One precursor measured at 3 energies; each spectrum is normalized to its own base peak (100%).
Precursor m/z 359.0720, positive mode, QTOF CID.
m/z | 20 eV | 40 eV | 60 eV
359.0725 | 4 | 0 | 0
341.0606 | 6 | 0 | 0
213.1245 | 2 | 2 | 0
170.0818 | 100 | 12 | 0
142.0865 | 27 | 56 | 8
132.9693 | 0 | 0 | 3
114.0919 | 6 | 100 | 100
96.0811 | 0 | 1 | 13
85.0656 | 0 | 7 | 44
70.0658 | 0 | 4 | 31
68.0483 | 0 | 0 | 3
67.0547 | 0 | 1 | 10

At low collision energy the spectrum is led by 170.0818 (C8H12NO3+); at high energy, 114.0919 (C6H12NO+) takes over.
1. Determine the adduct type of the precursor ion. [M+H]+
2. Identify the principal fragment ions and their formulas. 170.0818 C8H12NO3+; 142.0865 C7H12NO2+; 114.0919 C6H12NO+; 96.0811 C6H10N+; 85.0656 C5H9O+; 70.0658 C4H8N+
3. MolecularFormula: C13H19BrN4O3
4. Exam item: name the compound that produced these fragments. N-[2-(4-bromo-1H-pyrazol-1-yl)ethyl]-2-(3-hydroxy-2-oxoazepan-1-yl)acetamide
5. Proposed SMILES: O=C(CN1CCCCC(O)C1=O)NCCn1cc(Br)cn1
